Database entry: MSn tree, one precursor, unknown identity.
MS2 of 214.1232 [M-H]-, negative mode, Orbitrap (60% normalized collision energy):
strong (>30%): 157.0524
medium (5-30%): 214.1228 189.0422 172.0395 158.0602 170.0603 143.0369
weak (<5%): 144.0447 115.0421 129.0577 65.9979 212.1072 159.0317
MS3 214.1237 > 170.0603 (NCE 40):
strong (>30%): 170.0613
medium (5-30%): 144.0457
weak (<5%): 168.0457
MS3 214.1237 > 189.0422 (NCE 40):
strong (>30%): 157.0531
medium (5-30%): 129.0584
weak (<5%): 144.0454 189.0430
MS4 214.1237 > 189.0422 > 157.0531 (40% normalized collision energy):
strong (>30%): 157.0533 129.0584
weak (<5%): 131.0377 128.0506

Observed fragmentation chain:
C14H16NO- -(C3H8)-> C11H8NO-
formula: C14H17NO
smiles: CCCCCc1cc(=O)c2ccccc2[nH]1
name: 2-Pentyl-1H-quinolin-4-one
